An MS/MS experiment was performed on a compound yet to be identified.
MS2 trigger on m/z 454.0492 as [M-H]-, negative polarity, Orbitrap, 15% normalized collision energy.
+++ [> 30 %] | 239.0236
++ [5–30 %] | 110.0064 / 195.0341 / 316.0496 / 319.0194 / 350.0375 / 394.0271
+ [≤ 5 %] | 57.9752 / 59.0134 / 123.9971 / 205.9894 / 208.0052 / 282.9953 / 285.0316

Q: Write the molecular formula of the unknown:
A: C16H17N5O7S2
Q: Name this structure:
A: cefotaxime
Q: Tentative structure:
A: CON=C(C(=O)NC1C(=O)N2C(C(=O)O)=C(COC(C)=O)CSC12)c1csc(N)n1
